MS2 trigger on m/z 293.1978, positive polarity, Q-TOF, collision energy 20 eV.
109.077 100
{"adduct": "[M+H]+", "candidate_formulas": "C8H24N10S (-0.3 ppm), C15H24N4O2 (+2.0 ppm), C15H32OS2 (+3.6 ppm), C10H25ClN8 (+5.0 ppm), C14H28O6 (+6.6 ppm); 10 CHNOPSFCl formulas within 10 ppm", "formula": "C15H24N4O2", "fragments": "109.077 C6H9N2+", "groups": "amide, tertiary amine, piperazine, pyrazole", "smiles": "Cc1nn(C)cc1CN1CCN(C(=O)C2CCCO2)CC1", "name": "1-[(1,3-dimethyl-1H-pyrazol-4-yl)methyl]-4-(oxolane-2-carbonyl)piperazine"}
